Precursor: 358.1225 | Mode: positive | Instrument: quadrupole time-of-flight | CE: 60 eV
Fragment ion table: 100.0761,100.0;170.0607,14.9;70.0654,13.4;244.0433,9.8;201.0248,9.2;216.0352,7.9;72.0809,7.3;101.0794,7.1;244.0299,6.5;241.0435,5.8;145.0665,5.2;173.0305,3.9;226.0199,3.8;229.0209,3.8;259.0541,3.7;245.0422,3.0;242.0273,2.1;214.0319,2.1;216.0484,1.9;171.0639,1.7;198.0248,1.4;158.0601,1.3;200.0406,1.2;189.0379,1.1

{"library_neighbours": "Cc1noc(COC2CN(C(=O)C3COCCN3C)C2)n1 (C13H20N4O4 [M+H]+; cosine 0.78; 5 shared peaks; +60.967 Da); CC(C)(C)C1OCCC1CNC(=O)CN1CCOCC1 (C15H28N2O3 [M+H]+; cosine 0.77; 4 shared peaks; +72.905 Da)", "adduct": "[M+H]+", "neutral_mass": "357.1147", "formula": "C18H19N3O3S", "fragments": "244.0299 C12H8N2O2S+; 216.0352 C11H8N2OS+; 100.0761 C5H10NO+; 72.0809 C4H10N+; 70.0654 C4H8N+", "groups": "methoxy; tertiary amine; benzene ring; morpholine; thiophene; pyrimidine", "smiles": "N1(Cc2nc3cc(-c4ccc(OC)cc4)sc3c(=O)[nH]2)CCOCC1", "name": "6-(4-methoxyphenyl)-2-[(morpholin-4-yl)methyl]-3H,4H-thieno[3,2-d]pyrimidin-4-one"}
